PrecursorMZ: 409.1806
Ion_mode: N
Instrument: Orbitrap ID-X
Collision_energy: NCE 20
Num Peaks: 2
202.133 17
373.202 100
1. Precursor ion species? [M+Cl]-
2. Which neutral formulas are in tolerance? C23H26N4O (+1.4 ppm), C12H29ClF2N8O (-2.4 ppm), C13H24F2N10O (+2.5 ppm), C15H30N6O3S (+3.2 ppm), C11H30N6O8 (-3.5 ppm); 28 CHNOPSFCl formulas within 5 ppm
3. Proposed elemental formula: C23H26N4O
4. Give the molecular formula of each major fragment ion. 373.202 C23H25N4O-
5. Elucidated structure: c12ccccc1n(C)cc2CC(=O)NC(CC(C)C)c1nc2ccccc2[nH]1
